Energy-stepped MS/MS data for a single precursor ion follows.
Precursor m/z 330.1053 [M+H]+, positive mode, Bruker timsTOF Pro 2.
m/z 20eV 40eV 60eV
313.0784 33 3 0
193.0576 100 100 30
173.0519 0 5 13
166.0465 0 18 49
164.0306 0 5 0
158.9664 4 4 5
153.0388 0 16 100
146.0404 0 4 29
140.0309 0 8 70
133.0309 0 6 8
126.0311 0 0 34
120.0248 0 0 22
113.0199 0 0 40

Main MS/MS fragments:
313.0784 C17H11F2N2O2+; 193.0576 C10H7F2N2+; 146.0404 C9H5FN+; 113.0199 C6H3F2+
Top-ranked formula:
C17H13F2N3O2
Tentative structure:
NC(=O)c1ccccc1OCc1ccn(-c2ccc(F)cc2F)n1
